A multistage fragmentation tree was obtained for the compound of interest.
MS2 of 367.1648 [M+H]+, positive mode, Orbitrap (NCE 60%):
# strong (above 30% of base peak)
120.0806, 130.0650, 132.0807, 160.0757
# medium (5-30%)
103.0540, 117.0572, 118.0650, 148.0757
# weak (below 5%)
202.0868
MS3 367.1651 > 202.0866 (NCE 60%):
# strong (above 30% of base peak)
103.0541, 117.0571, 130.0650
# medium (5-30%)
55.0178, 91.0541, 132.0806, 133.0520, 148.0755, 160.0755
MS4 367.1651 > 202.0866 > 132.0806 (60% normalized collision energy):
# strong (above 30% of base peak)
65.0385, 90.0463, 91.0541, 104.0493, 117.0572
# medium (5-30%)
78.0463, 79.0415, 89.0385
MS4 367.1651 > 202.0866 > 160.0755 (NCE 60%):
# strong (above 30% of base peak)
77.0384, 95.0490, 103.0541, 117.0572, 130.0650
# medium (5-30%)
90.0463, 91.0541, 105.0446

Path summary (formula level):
C21H23N2O4+ -(C9H11NO2)-> C12H12NO2+ -(C3H2O2)-> C9H10N+
C21H23N2O4+ -(C9H11NO2)-> C12H12NO2+ -(C2H2O)-> C10H10NO+
Composition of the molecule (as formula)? C21H22N2O4. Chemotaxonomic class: Amino acids, peptides, and analogues. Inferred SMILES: COc1cccc2ccn(CCC(=O)NC(Cc3ccccc3)C(=O)O)c12. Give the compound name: EiM08-13459.
